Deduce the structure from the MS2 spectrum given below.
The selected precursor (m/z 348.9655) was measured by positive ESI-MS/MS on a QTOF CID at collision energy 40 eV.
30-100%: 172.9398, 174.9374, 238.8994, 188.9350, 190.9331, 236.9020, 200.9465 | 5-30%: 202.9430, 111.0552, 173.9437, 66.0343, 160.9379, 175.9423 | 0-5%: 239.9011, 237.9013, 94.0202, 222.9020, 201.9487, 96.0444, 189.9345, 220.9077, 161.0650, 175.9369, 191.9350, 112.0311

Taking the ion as [M+H]+, the neutral mass is 348.9655 - 1.0073 = 347.9582 Da.
Elemental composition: C11H10BrFN2O3S, +0.8 ppm, RDBE 7.
Consistent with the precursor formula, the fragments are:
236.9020 C6H3BrFO2S+, loss of C5H8N2O
172.9398 C6H3BrF+, loss of C5H8N2O3S
111.0552 C5H7N2O+, loss of C6H4BrFO2S
94.0202 CH6N2OS+, loss of C10H5BrFO2
66.0343 C4H4N+, loss of C7H7BrFNO3S
Explained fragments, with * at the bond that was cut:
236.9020 *S(=O)(=O)c1ccc(F)cc1Br
172.9398 *c1ccc(F)cc1Br
111.0552 *NC(CC#C)C(N)=O
66.0343 *NC(*)CC#C
The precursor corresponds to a C11H10BrFN2O3S species with structure C#CCC(NS(=O)(=O)c1ccc(F)cc1Br)C(N)=O.
